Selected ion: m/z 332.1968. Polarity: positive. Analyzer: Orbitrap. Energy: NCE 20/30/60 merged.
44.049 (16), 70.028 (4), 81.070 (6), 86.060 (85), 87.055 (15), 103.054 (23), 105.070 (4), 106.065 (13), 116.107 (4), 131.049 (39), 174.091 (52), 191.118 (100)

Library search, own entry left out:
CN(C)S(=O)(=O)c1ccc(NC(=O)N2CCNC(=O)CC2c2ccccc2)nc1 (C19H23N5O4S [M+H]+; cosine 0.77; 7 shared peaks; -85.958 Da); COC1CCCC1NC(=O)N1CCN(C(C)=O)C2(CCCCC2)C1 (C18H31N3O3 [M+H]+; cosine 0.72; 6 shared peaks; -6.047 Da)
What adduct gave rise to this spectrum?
[M+H]+
Formulas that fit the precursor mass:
C18H25N3O3 (-0.2 ppm), C9H27FN7O3P (-0.5 ppm), C15H29ClF3NO (+1.7 ppm), C11H25N9OS (-2.3 ppm), C15H26FN3O4 (-3.7 ppm); 13 CHNOPSFCl formulas within 5 ppm
What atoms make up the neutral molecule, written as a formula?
C18H25N3O3
Assign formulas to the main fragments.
191.118 C11H15N2O+, 174.091 C11H12NO+, 131.049 C9H7O+, 106.065 C7H8N+, 103.054 C8H7+, 87.055 C3H7N2O+, 86.060 C4H8NO+, 44.049 C2H6N+
Q: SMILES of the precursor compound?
C1(O)CCC(NC(=O)N2CCNC(=O)CC2c2ccccc2)CC1
